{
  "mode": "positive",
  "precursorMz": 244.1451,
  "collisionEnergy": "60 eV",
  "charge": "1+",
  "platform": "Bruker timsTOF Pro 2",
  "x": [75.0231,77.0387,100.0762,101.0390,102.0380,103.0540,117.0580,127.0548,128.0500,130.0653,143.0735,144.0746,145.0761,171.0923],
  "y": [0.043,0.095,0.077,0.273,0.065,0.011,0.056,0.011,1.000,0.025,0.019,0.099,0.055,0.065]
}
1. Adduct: [M+H]+
2. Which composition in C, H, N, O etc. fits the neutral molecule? C14H17N3O
3. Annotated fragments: 128.0500 C9H6N+; 100.0762 C5H10NO+; 77.0387 C6H5+
4. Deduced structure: CCC(=O)NCCNc1ccc2ccccc2n1
5. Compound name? N-{2-[(quinolin-2-yl)amino]ethyl}propanamide
